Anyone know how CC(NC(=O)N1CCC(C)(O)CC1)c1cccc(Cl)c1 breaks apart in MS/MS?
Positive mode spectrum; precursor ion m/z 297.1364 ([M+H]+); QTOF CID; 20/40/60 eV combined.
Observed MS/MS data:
STRONG, above 30% of base peak: 98.097 [C6H12N+], 103.054 [C8H7+], 139.031 [C8H8Cl+], 279.126 [C15H20ClN2O+]
MEDIUM, 5-30%: 77.039 [C6H5+], 116.107 [C6H14NO+], 141.103 [C7H13N2O+], 297.136 [C15H22ClN2O2+]
